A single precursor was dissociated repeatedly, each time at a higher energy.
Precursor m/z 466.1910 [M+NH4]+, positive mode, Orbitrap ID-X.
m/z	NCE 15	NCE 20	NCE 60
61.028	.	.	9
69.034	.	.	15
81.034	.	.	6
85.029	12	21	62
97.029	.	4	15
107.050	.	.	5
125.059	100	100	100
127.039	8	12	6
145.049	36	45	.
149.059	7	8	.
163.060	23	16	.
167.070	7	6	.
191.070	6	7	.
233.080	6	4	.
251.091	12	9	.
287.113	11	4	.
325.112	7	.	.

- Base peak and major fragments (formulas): 287.113 C13H19O7+, 251.091 C13H15O5+, 163.060 C6H11O5+, 145.049 C6H9O4+, 127.039 C6H7O3+, 125.059 C7H9O2+, 97.029 C5H5O2+, 85.029 C4H5O2+
- So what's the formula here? C19H28O12
- Is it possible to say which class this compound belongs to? Organic oxygen compounds > Organooxygen compounds
- Molecular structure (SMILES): Cc1cc(O)cc(OC2OC(COC3OC(CO)C(O)C(O)C3O)C(O)C(O)C2O)c1
- Compound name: Orcinol gentiobioside
